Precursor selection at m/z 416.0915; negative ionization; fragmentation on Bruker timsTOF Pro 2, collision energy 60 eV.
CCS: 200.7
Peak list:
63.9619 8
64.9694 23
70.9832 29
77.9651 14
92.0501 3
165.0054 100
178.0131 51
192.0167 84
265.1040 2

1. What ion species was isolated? [M-H]-
2. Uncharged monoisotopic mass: 417.0981
3. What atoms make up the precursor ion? C20H19FN3O2S2-
4. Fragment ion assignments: 178.0131 C9H5FNS-, 92.0501 C6H6N-, 77.9651 NO2S-, 70.9832 C2HNS-, 64.9694 HO2S-, 63.9619 O2S-
5. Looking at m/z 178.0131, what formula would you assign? C9H5FNS-
6. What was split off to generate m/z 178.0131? C11H14N2O2S
7. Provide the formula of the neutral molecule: C20H20FN3O2S2
8. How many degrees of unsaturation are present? 12
9. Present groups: aniline nitrogen; sulfonamide; benzene ring; pyrrolidine; thiazole; aryl fluoride
10. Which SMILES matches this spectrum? O=S(=O)(NCC1CCN(c2ccccc2)C1)c1csc(-c2ccc(F)cc2)n1
